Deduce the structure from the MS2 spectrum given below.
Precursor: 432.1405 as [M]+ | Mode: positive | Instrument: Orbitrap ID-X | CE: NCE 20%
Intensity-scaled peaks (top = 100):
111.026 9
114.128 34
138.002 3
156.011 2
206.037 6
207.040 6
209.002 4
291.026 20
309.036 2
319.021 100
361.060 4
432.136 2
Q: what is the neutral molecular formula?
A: C21H26N3O3S2+
Q: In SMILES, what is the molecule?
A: CCC1CCCCN1C(=O)C[N+]1=C2C=CSC2C(=O)N(CCc2cccs2)C1=O
